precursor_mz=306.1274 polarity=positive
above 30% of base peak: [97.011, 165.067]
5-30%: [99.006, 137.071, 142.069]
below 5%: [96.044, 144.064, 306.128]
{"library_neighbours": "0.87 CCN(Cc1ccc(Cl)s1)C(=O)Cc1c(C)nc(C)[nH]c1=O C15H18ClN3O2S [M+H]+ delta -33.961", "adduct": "[M+H]+", "formula": "C15H19N3O2S", "fragments": "165.067 C8H9N2O2+; 142.069 C7H12NS+; 97.011 C5H5S+", "smiles": "CCN(Cc1cccs1)C(=O)Cc1c(C)nc(C)[nH]c1=O", "name": "2-(2,4-dimethyl-6-oxo-1,6-dihydropyrimidin-5-yl)-N-ethyl-N-[(thiophen-2-yl)methyl]acetamide", "instrument": "Bruker timsTOF Pro 2", "collision_energy": "20 eV", "ccs": "168.1"}
